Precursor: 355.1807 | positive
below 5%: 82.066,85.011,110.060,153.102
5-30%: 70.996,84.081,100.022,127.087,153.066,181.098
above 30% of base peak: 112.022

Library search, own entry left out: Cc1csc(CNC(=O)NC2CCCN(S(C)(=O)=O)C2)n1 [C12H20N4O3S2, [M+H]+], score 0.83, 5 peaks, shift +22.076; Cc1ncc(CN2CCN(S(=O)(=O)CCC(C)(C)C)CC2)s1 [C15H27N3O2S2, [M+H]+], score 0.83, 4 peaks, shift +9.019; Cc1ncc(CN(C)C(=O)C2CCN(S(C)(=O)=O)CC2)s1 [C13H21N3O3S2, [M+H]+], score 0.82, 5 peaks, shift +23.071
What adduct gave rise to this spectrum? [M+H]+
Formula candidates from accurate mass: C16H26N4O3S (+2.4 ppm), C15H31ClN2O3S (-2.7 ppm), C13H25ClF2N6O (-3.4 ppm), C13H24F2N4O5 (+5.5 ppm), C18H24F2N2O3 (-5.9 ppm); 49 CHNOPSFCl formulas within 10 ppm
Top-ranked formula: C16H26N4O3S
Which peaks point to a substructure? 84.081 = tetrahydropyridinium (piperidine type)
Propose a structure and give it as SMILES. COCCC(=O)N1CCC(NC(=O)N(C)Cc2cnc(C)s2)CC1
Instrument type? Bruker timsTOF Pro 2
CE: 60 eV
Collision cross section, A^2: 173.2
